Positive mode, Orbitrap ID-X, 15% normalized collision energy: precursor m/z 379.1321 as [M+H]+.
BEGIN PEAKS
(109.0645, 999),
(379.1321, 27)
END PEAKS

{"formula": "C18H22N2O5S", "fragments": "109.0645 C7H9O+", "smiles": "CC1=C(C(=O)N2CCN(S(=O)(=O)c3ccc(C(=O)O)cc3)CC2)CCC1"}
